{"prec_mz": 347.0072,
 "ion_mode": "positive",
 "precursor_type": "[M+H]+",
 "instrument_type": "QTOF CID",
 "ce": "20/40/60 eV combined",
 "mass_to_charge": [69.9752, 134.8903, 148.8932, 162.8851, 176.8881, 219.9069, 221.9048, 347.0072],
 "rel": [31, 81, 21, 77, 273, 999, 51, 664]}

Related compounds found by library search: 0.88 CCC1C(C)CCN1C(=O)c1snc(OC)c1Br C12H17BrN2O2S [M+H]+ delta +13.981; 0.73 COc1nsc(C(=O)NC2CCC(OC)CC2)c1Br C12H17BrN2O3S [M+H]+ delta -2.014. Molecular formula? C12H15BrN2O3S. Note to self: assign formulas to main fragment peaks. 219.9069 C5H3BrNO2S+, 176.8881 C3BrNOS+, 162.8851 C3BrOS+. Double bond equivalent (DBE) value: 6. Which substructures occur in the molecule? amide; methoxy; piperidine; aryl bromide. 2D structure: COc1nsc(C(=O)N2CCCC3COCC32)c1Br.
